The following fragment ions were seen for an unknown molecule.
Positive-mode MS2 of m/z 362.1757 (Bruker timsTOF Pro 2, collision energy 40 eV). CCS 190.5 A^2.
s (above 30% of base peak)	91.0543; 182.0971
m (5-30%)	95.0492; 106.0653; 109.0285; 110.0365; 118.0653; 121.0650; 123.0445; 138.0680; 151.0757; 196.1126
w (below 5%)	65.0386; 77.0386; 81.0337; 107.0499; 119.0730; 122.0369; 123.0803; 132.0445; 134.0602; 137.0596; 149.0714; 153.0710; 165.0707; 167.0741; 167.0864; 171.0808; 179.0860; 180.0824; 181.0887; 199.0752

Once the [M+H]+ adduct is accounted for, M = 362.1757 - 1.0073 = 361.1684 Da.
For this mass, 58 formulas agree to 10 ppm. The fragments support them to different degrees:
C20H24FNO4 -1.4 ppm, 100%
C23H23NO3 +1.7 ppm, 99%
C17H24N5O2P +4.6 ppm, 100%
C16H20FN7O2 +6.0 ppm, 100%
Result: C23H23NO3 (+1.7 ppm, RDBE 13). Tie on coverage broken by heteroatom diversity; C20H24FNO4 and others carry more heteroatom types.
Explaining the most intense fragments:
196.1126 C14H14N+, loss of C9H10O3
182.0971 C13H12N+, loss of C10H12O3
123.0445 C7H7O2+, loss of C16H17NO
121.0650 C8H9O+, loss of C15H15NO2
110.0365 C6H6O2+, loss of C17H18NO
109.0285 C6H5O2+, loss of C17H19NO
106.0653 C7H8N+, loss of C16H16O3
95.0492 C6H7O+, loss of C17H17NO2
91.0543 C7H7+, loss of C16H17NO3; benzyl/tropylium
Give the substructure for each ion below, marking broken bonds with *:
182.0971 *Nc1ccccc1Cc1ccccc1
121.0650 *c1ccc(OCC)cc1
110.0365 *Oc1ccc(O*)cc1
109.0285 *Oc1ccc(O*)cc1
It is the C23H23NO3 compound drawn as CCOc1ccc(OCC(=O)Nc2ccccc2Cc2ccccc2)cc1.
